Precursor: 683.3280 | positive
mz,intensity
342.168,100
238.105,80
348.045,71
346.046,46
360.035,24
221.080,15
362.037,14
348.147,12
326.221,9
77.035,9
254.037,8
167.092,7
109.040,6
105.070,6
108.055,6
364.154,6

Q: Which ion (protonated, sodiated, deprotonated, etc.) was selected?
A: [2M+H]+
Q: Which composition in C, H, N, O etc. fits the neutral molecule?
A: C16H19N7O2
Q: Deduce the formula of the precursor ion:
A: C32H39N14O4+
Q: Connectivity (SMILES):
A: O=C(Nc1nnn(Cc2noc(C)n2)c1C)NC(C)c1ccccc1
Q: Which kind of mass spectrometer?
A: Bruker timsTOF Pro 2
Q: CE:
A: stepped 20/40/60 eV
Q: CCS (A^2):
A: 245.4
